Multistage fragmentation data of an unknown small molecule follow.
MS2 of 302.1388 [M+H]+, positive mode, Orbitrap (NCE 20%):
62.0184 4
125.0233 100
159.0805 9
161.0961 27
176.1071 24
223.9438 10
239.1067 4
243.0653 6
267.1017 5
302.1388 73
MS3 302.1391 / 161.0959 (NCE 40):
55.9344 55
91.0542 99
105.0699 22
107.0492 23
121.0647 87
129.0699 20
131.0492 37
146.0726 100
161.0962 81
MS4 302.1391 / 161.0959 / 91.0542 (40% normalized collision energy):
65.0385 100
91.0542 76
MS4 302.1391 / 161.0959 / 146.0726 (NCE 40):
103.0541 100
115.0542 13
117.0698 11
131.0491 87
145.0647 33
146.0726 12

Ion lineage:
C17H20NO4+, minus C6H7NO3 gives C11H13O+, minus C4H6O gives C7H7+
C17H20NO4+, minus C6H7NO3 gives C11H13O+, minus CH3 gives C10H10O+
{"formula": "C17H19NO4", "smiles": "COc1cccc(C2CCCN2Cc2cc(C(=O)O)co2)c1"}
